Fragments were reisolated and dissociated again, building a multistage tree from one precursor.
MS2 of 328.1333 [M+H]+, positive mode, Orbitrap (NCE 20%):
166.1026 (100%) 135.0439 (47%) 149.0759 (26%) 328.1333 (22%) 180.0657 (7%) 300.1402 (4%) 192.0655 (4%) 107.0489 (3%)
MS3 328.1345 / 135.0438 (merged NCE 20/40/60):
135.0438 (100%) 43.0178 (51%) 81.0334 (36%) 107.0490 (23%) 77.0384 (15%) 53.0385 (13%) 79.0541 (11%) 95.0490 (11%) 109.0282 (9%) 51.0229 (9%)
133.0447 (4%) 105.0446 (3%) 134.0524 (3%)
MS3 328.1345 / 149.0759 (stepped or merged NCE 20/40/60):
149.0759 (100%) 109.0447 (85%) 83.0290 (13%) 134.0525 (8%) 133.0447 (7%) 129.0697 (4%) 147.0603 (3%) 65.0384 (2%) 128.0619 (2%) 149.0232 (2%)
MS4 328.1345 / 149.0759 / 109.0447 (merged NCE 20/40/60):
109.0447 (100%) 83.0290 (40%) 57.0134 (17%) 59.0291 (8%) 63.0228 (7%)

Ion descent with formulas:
C19H19FNO3+, minus C11H12FNO gives C8H7O2+
C19H19FNO3+, minus C9H9NO3 gives C10H10F+, minus C3H4 gives C7H6F+
Formula	C19H18FNO3
Smiles	c1cc(F)ccc1C1(CNC(=O)C2COc3ccccc3O2)CC1
